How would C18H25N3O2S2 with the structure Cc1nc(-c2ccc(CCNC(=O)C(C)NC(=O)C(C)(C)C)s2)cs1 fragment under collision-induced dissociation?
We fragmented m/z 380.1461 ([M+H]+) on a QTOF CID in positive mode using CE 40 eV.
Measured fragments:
+++, over 30%: 208.026. ++, 5 to 30%: 196.026 128.108. +, up to 5%: 225.053 166.999 134.019.
